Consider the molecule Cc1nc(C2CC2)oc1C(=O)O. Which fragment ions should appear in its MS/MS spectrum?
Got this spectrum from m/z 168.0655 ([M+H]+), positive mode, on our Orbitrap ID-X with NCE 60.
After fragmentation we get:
41.0384 9
42.0337 50
53.0384 19
55.0176 12
55.0540 81
68.0492 100
69.0332 29
80.0491 9
94.0648 19
124.0754 16
